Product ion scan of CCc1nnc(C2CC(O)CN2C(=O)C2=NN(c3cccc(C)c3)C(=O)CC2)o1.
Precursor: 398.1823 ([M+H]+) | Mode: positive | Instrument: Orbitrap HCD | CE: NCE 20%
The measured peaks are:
faint:
187.0864 [C11H11N2O+], 109.0644, 215.0823 [C12H11N2O2+]
moderate:
398.1820 [C20H24N5O4+], 182.0922 [C8H12N3O2+]
intense:
233.0920, 300.1343 [C16H18N3O3+], 68.0491 [C4H6N+]
